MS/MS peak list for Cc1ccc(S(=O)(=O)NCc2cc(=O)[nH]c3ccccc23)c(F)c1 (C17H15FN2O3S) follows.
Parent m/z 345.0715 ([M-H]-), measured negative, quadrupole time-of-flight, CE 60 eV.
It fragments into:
77.9657:21 = NO2S-; 89.0396:69 = C7H5-; 90.0475:2 = C7H6-; 107.0505:4; 109.0460:100 = C7H6F-;
116.0505:94 = C8H6N-; 124.0569:5; 141.0462:6; 144.0456:69 = C9H6NO-; 168.0128:11 = C7H6NO2S-;
169.0408:57; 188.0192:4 = C7H7FNO2S-
